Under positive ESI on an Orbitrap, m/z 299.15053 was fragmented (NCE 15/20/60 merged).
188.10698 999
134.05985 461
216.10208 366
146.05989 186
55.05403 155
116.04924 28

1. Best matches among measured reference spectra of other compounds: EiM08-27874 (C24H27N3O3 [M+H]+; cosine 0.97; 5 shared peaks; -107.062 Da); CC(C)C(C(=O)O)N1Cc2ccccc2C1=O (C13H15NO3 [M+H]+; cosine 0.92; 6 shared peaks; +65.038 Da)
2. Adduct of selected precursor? [M+H]+
3. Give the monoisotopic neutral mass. 298.1430
4. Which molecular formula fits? C16H18N4O2
5. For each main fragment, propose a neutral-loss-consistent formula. 216.10208 C13H14NO2+; 188.10698 C12H14NO+; 134.05985 C8H8NO+
6. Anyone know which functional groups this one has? amide; lactam; benzene ring; pyrazole
7. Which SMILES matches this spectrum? c1[nH]ncc1NC(=O)C(C(C)C)N1Cc2ccccc2C1=O
